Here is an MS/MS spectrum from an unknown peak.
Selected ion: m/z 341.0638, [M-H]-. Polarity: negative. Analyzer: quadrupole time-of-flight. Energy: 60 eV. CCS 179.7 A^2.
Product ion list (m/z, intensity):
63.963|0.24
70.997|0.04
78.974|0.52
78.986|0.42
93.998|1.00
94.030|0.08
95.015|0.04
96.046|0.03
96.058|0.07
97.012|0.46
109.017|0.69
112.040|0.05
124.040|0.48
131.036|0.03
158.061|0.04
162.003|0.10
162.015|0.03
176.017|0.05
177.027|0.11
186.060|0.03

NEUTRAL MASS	342.0708
FORMULA	C14H18N2O4S2
GROUPS	amide; sulfonamide; furan; thiophene
SMILES	Cc1ccsc1CN(C)C(=O)c1ccc(CNS(C)(=O)=O)o1
